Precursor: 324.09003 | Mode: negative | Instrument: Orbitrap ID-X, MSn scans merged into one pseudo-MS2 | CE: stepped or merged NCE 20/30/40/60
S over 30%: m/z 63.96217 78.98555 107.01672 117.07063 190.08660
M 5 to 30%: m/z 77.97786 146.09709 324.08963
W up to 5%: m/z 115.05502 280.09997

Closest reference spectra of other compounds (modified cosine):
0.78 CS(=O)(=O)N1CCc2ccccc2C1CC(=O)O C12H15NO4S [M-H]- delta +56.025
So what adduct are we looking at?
[M-H]-
Candidate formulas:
C8H14ClF2N9O (-1.5 ppm), C19H11N5O (+2.9 ppm), C15H19NO5S (-3.3 ppm), C10H18Cl2FN7 (-3.6 ppm); 30 CHNOPSFCl formulas within 5 ppm
What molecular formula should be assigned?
C15H19NO5S
Key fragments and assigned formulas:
190.08660 C11H12NO2-; 78.98555 CH3O2S-; 63.96217 O2S-
Compound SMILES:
CC(C(=O)N1CC(C(=O)O)C(c2ccccc2)C1)S(C)(=O)=O
